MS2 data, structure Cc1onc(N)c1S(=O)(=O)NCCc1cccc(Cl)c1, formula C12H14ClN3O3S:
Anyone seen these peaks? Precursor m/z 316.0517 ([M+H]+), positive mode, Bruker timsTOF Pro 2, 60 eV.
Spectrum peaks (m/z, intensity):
strong (>30%): 77.039 [C6H5+] 103.055 [C8H7+]
medium (5-30%): 98.048 [C4H6N2O+] 139.032 164.027
weak (<5%): 102.047 [C8H6+] 104.063 [C8H8+] 119.073 [C8H9N+] 125.018 129.045 161.003
